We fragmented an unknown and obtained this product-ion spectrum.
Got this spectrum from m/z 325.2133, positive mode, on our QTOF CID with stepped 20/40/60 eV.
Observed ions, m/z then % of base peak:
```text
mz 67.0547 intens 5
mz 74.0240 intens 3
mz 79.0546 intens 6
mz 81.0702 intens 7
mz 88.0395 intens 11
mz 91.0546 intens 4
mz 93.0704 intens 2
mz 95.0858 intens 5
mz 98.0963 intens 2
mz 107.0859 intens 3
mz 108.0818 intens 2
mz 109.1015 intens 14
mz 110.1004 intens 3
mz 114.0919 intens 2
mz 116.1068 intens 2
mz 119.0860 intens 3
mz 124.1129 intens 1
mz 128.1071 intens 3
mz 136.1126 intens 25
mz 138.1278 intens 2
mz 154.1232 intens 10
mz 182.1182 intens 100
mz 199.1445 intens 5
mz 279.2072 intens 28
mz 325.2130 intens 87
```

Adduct [M+H]+ -> M = 325.2133 - 1.0073 = 324.2060 Da
24 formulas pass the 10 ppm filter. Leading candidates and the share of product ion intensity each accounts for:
C17H28N2O4 +3.4 ppm, 96%
C11H29N6O3P +6.6 ppm, 40%
C12H26F2N6O2 -7.7 ppm, 39%
C13H30FN4O2P -9.3 ppm, 40%
On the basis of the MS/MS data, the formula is C17H28N2O4 (+3.4 ppm; 5 rings and double bonds).
Given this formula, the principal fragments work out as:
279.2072 C16H27N2O2+, loss of formic acid (or H2O + CO) (CH2O2)
182.1182 C10H16NO2+, loss of C7H13NO2
136.1126 C9H14N+, loss of C8H15NO4
109.1015 C8H13+, loss of C9H16N2O4
88.0395 C3H6NO2+, loss of C14H23NO2
Annotation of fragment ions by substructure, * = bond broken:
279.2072 *C1CC2CCCCC2N1CC(=O)N1CC(C)OC(C)C1
182.1182 *CN1C(C(=O)O)CC2CCCCC21
136.1126 *CN1C(*)CC2CCCCC21
Solution: 1-[2-(2,6-dimethylmorpholin-4-yl)-2-oxoethyl]-octahydro-1H-indole-2-carboxylic acid (C17H28N2O4), SMILES CC1CN(C(=O)CN2C(C(=O)O)CC3CCCCC32)CC(C)O1.
